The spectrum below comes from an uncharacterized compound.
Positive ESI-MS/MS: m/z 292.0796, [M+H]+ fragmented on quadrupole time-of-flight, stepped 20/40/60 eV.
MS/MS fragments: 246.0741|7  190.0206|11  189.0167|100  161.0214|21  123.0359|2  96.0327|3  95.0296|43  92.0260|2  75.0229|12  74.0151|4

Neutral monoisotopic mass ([M+H]+): 292.0796 - 1.0073 = 291.0723 Da
Formula: C12H12F3NO4, +1.7 ppm, RDBE 6 (one of 44 candidates at 10 ppm).
Fragment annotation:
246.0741 C11H11F3NO2+, loss of formic acid (or H2O + CO) (CH2O2)
189.0167 C8H4F3O2+, loss of C4H9NO2
161.0214 C7H4F3O+, loss of C5H9NO3
75.0229 C6H3+, loss of C6H10F3NO4
74.0151 C6H2+, loss of C6H11F3NO4
Annotated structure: 2-{N-methyl-1-[3-(trifluoromethoxy)phenyl]formamido}propanoic acid (C12H12F3NO4), CC(C(=O)O)N(C)C(=O)c1cccc(OC(F)(F)F)c1
